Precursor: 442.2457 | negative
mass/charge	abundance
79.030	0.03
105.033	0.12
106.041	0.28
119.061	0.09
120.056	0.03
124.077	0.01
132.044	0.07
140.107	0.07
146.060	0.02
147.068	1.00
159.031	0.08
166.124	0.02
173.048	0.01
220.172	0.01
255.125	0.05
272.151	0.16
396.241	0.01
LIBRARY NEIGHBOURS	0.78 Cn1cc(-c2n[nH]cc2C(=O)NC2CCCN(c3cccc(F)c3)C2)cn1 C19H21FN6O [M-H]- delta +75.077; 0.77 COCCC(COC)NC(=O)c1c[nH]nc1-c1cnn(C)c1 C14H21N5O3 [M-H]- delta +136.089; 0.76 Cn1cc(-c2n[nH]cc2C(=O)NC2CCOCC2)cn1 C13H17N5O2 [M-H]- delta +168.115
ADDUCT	[M+HCOO]-
CANDIDATE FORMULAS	C22H31N5O2 (-0.7 ppm), C18H39NO6S (-5.8 ppm), C19H35N5O2S (-9.2 ppm); 37 CHNOPSFCl formulas within 10 ppm
FORMULA	C22H31N5O2
FRAGMENTS	272.151 C14H18N5O-, 255.125 C14H15N4O-, 159.031 C7H3N4O-, 147.068 C7H7N4-, 140.107 C8H14NO-, 132.044 C8H6NO-, 119.061 C7H7N2-, 105.033 C7H5O-
RDBE	10
GROUPS	amide, pyridine, pyrazole
SMILES	c1(C)n[nH]c2ncc(NC(=O)C3CCC(NC(=O)CC4CCCCC4)CC3)cc12
INSTRUMENT	Bruker timsTOF Pro 2
COLLISION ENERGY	60 eV
CCS	215.8
